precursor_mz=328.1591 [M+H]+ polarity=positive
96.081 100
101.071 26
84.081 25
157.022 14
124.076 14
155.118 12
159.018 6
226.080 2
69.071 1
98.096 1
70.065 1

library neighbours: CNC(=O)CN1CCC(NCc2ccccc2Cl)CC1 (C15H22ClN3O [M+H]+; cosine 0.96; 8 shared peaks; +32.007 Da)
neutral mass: 327.1514
formula: C16H23ClFN3O
fragments: 101.071 C4H9N2O+; 96.081 C6H10N+; 84.081 C5H10N+
diagnostic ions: 84.081 = tetrahydropyridinium (piperidine type)
smiles: Fc1cc(C)cc(Cl)c1CNC1CCN(CC(=O)NC)CC1
instrument: Bruker timsTOF Pro 2
collision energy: 40 eV
ccs: 173.1
